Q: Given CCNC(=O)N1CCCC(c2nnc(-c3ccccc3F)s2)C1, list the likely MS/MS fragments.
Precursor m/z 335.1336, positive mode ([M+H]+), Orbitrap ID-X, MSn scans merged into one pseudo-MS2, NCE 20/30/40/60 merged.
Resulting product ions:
65.038 -> 56;
67.054 -> 61;
122.040 -> 75;
139.001 -> 168;
219.039 -> 41;
235.070 -> 341;
245.054 -> 82;
247.070 -> 231;
264.096 -> 213;
273.049 -> 131;
290.076 -> 999;
335.134 -> 372
